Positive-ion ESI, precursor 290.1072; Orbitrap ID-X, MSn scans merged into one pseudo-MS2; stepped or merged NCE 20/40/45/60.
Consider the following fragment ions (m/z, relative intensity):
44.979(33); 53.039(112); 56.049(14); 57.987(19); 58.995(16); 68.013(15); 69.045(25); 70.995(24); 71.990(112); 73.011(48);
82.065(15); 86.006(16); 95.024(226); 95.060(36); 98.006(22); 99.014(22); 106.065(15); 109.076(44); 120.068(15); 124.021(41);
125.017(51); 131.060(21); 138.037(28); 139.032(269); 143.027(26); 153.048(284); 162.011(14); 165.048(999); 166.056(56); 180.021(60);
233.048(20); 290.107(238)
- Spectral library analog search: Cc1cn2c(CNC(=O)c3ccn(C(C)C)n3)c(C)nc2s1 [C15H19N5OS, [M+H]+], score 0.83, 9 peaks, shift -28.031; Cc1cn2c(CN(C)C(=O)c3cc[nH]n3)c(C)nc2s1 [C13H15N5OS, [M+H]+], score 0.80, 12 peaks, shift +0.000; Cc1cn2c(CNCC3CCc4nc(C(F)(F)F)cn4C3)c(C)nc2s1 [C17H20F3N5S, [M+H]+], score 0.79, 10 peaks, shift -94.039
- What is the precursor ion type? [M+H]+
- Candidate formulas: C13H15N5OS (+0.7 ppm), C8H18F2N3O4P (-1.3 ppm), C12H17ClFN3O2 (+2.0 ppm), C8H10F3N9 (-4.2 ppm); 16 CHNOPSFCl formulas within 5 ppm
- Formula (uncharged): C13H15N5OS
- Which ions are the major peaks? 166.056 C8H10N2S+, 165.048 C8H9N2S+, 153.048 C7H9N2S+, 139.032 C6H7N2S+, 95.024 C4H3N2O+
- Please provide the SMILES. Cc1cn2c(CN(C)C(=O)c3cn[nH]c3)c(C)nc2s1
